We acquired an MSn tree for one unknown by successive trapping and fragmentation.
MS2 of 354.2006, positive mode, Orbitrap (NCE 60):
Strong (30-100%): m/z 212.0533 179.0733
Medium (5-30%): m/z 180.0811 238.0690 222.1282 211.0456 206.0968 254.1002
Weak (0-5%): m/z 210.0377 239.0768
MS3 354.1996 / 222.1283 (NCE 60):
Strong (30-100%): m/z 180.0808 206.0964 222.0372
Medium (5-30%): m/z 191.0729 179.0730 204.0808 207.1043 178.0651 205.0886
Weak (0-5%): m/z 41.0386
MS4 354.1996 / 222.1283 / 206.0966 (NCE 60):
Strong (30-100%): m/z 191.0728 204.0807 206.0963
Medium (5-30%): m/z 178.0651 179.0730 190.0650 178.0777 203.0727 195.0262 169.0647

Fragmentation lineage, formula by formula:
C21H28N3S+, minus C5H12N2S gives C16H16N+, minus CH4 gives C15H12N+
1. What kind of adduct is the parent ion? [M+H]+
2. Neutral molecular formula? C21H27N3S
3. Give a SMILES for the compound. CC(C)c1ccc2c(c1)C(N1CCN(C)CC1)Cc1cccnc1S2
